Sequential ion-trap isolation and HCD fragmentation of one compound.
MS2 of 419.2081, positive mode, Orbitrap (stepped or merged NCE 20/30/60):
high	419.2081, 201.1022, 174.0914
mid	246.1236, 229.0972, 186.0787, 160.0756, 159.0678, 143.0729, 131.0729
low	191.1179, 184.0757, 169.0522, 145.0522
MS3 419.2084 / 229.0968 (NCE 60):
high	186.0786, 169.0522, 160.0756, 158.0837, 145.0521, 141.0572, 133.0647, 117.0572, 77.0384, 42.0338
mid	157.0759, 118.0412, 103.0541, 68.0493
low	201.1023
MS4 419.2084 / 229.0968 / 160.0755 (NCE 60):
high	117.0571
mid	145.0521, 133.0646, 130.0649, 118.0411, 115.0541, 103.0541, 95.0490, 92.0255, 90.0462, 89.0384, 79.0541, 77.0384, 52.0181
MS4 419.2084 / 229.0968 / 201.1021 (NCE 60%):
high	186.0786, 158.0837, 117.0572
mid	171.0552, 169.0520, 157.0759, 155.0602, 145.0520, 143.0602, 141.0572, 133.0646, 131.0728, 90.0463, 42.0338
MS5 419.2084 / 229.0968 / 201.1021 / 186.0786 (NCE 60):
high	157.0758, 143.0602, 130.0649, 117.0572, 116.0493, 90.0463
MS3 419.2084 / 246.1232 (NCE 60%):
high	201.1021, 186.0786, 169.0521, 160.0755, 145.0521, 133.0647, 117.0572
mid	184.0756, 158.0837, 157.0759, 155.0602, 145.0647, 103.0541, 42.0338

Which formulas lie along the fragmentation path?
C24H27N4O3+, minus C11H14N2O gives C13H13N2O2+, minus C3H3NO gives C10H10NO+
C24H27N4O3+, minus C11H14N2O gives C13H13N2O2+, minus CO gives C12H13N2O+, minus CH3 gives C11H10N2O+
C24H27N4O3+, minus C11H11NO gives C13H16N3O2+
Q: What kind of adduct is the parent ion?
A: [M+H]+
Q: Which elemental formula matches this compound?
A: C24H26N4O3
Q: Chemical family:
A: Pyrazoles
Q: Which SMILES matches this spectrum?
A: c1cc(-c2n[nH]c(C)c2CC(=O)NCCc2c[nH]c3ccc(OC)cc23)ccc1OC
